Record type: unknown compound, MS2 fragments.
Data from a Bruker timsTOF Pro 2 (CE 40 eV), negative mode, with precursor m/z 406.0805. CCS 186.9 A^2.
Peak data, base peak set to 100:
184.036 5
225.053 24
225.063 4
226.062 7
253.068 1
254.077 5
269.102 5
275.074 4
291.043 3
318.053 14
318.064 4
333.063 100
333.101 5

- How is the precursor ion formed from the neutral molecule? [M+HCOO]-
- Neutral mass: 361.0820
- What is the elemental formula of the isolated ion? C14H15F3N5O4S-
- Product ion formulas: 333.063 C12H12F3N4O2S-; 318.053 C12H11F3N3O2S-
- Formula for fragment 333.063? C12H12F3N4O2S-
- Neutral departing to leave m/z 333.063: C2H3NO2
- Formula: C13H14F3N5O2S
- how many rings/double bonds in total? 8
- Which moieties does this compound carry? sulfonamide; benzene ring; pyrazole; trifluoromethyl
- SMILES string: S(=O)(=O)(c1cnn(-c2ccc(C(=N)N)c(C(F)(F)F)c2)c1)N(C)C
